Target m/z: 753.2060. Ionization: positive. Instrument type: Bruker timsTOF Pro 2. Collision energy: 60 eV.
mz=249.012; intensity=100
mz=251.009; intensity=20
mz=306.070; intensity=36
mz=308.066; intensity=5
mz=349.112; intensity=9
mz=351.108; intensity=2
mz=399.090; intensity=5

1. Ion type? [2M+H]+
2. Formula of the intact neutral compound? C19H18ClFN2O3
3. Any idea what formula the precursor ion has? C38H37Cl2F2N4O6+
